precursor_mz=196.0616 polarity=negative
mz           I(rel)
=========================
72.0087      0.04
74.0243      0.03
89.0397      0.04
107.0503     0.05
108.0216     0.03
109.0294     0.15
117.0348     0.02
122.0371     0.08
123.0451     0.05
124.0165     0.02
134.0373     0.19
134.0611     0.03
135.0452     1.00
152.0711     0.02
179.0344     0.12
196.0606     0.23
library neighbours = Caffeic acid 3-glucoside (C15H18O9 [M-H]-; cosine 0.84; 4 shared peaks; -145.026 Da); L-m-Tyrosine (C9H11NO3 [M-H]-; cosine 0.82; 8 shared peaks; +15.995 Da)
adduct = [M-H]-
candidate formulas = C9H11NO4 (+0.3 ppm), C7H13F2NOS (+1.4 ppm)
formula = C9H11NO4
fragments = 179.0344 C9H7O4-, 135.0452 C8H7O2-, 134.0373 C8H6O2-, 122.0371 C7H6O2-, 109.0294 C6H5O2-
diagnostic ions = 74.0243 = glycinate
groups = carboxylic acid, phenol, primary amine, benzene ring
smiles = NC(Cc1ccc(O)c(O)c1)C(=O)O
name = Dl-dopa
instrument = Orbitrap ID-X, MSn scans merged into one pseudo-MS2
collision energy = NCE 20/30/40/60 merged
